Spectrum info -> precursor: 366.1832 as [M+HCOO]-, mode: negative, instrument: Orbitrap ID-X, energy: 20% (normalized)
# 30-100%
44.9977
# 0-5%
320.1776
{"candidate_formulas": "C17H24FN3O2 (-0.8 ppm), C18H28NO2P (-2.4 ppm), C19H28ClNO (-2.9 ppm), C12H24F5N3O (+3.2 ppm), C10H21F2N9O (+4.0 ppm); 10 CHNOPSFCl formulas within 5 ppm", "formula": "C17H24FN3O2", "groups": "amide, urea, benzene ring, pyrrolidine, aryl fluoride", "smiles": "Fc1ccc(CNC(=O)N(C)CC2CCN(C(C)=O)C2)cc1C"}
